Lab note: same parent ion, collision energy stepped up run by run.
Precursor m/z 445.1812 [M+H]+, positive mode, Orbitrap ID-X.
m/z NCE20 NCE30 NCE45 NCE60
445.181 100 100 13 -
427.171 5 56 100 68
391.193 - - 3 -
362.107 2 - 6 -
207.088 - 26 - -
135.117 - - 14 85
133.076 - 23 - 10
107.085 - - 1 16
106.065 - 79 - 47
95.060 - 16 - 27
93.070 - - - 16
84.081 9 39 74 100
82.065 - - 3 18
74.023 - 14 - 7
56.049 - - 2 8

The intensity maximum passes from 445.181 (C25H31Cl2N2O+) at low energy to 84.081 (C5H10N+) at high energy.
FORMULA	C25H30Cl2N2O
SMILES	c1(Cl)cc(Cl)c2nc(C34CC5CC(CC(C5)C3)C4)cc(C(O)C3CCCCN3)c2c1
